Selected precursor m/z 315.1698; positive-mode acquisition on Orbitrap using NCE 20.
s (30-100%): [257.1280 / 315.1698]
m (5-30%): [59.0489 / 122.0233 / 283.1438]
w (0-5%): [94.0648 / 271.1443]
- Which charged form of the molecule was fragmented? [M+H]+
- So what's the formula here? C18H22N2O3
- Which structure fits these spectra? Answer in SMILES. c1ccc(CCCNC(=O)c2ccnc(OCCOC)c2)cc1
- Which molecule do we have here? 2-(2-methoxyethoxy)-N-(3-phenylpropyl)isonicotinamide
